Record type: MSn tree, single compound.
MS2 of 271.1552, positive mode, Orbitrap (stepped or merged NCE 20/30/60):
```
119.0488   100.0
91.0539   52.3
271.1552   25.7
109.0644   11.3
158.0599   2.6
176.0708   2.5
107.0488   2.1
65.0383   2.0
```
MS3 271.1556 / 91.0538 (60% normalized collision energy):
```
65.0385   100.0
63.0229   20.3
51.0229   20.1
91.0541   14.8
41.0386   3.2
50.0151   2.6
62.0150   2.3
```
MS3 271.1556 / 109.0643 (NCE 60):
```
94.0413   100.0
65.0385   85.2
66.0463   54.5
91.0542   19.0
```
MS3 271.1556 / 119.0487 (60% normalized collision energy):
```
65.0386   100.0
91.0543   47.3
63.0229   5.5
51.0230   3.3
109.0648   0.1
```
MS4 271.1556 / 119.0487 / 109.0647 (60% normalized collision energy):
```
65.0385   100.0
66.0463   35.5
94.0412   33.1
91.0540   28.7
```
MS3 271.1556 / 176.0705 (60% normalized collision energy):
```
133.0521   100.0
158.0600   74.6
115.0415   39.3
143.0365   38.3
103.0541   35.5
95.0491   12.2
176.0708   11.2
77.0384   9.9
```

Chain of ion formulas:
C15H19N4O+, minus C8H12N4O gives C7H7+
C15H19N4O+, minus C7H12N4 gives C8H7O+
1. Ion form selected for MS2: [M+H]+
2. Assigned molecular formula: C15H18N4O
3. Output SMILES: Cc1nc(C2CCN(C(=O)c3ccccc3C)C2)n[nH]1
